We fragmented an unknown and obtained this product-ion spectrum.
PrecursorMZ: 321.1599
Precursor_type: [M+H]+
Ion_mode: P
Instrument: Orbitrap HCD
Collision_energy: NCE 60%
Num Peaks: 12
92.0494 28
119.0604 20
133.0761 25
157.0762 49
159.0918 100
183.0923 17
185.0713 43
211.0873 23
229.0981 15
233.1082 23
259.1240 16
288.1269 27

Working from [M+H]+: M = 321.1599 - 1.0073 = 320.1526 Da.
We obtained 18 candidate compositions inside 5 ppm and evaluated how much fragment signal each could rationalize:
C20H20N2O2 +0.5 ppm, 100%
C13H20N8S -1.7 ppm, 66%
C17H21FN2O3 -3.1 ppm, 88%
C15H21ClN6 +3.1 ppm, 79%
C8H23F2N6O3P -3.5 ppm, 75%
The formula C20H20N2O2 best accounts for the observed fragments, at +0.5 ppm and RDBE 12.
Going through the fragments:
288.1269 C19H16N2O+, loss of CH5O
233.1082 C16H13N2+, loss of C4H8O2
211.0873 C13H11N2O+, loss of C7H10O
185.0713 C11H9N2O+, loss of C9H12O
159.0918 C10H11N2+, loss of C10H10O2
157.0762 C10H9N2+, loss of C10H12O2
133.0761 C8H9N2+, loss of C12H12O2
119.0604 C7H7N2+, loss of C13H14O2
92.0494 C6H6N+, loss of C14H15NO2
Substructures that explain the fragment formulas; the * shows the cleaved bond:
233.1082 *C1=C(*)C(c2ccc(C)cc2)Nc2ccccc2N1
Hence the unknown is Cc1ccc(C2Nc3ccccc3NC3=C2C(=O)OC(C)C3)cc1, corresponding to C20H20N2O2.
